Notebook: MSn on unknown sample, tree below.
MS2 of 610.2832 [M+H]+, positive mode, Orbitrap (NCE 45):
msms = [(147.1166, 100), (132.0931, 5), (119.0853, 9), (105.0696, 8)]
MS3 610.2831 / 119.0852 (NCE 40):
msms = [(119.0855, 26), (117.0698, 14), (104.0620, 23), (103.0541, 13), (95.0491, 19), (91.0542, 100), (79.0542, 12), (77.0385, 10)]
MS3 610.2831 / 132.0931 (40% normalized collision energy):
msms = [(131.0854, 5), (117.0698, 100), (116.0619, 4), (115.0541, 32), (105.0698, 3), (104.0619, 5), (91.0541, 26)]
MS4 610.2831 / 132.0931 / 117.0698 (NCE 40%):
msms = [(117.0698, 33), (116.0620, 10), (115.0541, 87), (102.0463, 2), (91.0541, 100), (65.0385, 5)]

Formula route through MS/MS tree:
C35H40N5O3S+, minus C26H29N5O3S gives C9H11+
C35H40N5O3S+, minus C25H28N5O3S gives C10H12+, minus CH3 gives C9H9+
So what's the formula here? C35H39N5O3S. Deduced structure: CCn1c(CCCc2ccc(-c3ccc(NS(=O)(=O)c4ccccc4)cn3)cc2)nn(Cc2ccc(C(C)(C)C)cc2)c1=O.
